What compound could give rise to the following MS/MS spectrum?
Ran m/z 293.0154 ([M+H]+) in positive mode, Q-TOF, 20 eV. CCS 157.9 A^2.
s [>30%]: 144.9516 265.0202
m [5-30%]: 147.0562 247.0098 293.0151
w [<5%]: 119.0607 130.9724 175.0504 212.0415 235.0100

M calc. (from [M+H]+): 293.0154 - 1.0073 = 292.0081 Da
Of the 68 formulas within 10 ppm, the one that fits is C13H9ClN2O2S (+2.7 ppm, RDBE 10).
Going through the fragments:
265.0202 C12H10ClN2OS+, loss of carbon monoxide (CO)
247.0098 C12H8ClN2S+, loss of CH2O2
147.0562 C8H7N2O+, loss of C5H3ClOS
144.9516 C5H2ClOS+, loss of C8H8N2O
119.0607 C7H7N2+, loss of C6H3ClO2S
Structural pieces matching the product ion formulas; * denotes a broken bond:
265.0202 *CN(C(=O)c1sccc1Cl)c1ccccc1N*
147.0562 *N1CC(=O)Nc2ccccc21
144.9516 *C(=O)c1sccc1Cl
Our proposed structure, O=C1CN(C(=O)c2sccc2Cl)c2ccccc2N1, matches the formula C13H9ClN2O2S.
